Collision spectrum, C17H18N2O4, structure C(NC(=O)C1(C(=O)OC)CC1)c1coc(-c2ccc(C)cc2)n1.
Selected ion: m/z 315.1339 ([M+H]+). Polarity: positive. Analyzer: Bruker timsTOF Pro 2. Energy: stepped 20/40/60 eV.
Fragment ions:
m/z 91.0544 <21>; 95.0130 <9>; 115.0546 <34>; 117.0703 <100>; 119.0495 <8>; 127.0396 <11>; 144.0813 <23>; 171.0925 <4>; 172.0767 <68>; 198.0771 <13>; 315.1346 <36>.
Ion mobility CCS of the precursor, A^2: 175.6
